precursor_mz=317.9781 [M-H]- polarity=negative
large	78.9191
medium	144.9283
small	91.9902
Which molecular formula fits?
C11H11BrFNO4
Precursor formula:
C11H10BrFNO4-
What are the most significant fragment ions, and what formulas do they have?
144.9283 C4H2BrO-; 78.9191 Br-
Anyone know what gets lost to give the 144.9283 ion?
C7H8FNO3
RDBE:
6
Groups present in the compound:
carboxylic acid, amide, pyrrolidine, furan, aryl bromide
What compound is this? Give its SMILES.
O=C(c1occc1Br)N1CCC(CF)(C(=O)O)C1
MS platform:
Bruker timsTOF Pro 2
Which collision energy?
40 eV
CCS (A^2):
162.9
